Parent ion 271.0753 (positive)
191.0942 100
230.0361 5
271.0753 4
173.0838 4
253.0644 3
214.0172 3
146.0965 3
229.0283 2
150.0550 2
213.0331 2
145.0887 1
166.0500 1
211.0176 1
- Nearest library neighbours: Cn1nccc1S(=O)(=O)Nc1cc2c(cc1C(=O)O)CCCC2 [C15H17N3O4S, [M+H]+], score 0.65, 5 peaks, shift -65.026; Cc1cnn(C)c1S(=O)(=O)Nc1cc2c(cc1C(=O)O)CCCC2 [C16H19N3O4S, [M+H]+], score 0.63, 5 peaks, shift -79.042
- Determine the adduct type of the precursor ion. [M+H]+
- Formula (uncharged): C11H14N2O4S
- Major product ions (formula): 253.0644 C11H13N2O3S+, 230.0361 C8H10N2O4S+, 191.0942 C11H13NO2+, 173.0838 C11H11NO+
- Mass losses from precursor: H2O (water) to 253.0644
- Annotation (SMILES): NS(=O)(=O)c1ccc(N(C)CC=C)c(C(=O)O)c1
- MS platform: Orbitrap ID-X
- CE: 20% (normalized)
